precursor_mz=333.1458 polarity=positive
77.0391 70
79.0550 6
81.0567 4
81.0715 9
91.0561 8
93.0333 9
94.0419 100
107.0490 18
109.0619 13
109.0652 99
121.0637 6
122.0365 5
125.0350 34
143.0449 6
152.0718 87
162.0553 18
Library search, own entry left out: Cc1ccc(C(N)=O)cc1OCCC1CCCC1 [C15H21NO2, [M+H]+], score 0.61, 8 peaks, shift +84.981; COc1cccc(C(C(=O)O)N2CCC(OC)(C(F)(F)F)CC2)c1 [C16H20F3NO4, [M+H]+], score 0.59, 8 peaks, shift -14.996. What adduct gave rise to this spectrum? [M+H]+. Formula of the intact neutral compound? C17H20N2O5. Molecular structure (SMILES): COc1cccc(C(NC(=O)c2cc(C(C)(C)C)on2)C(=O)O)c1. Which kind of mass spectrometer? Bruker timsTOF Pro 2. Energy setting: 60 eV. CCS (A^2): 186.1.
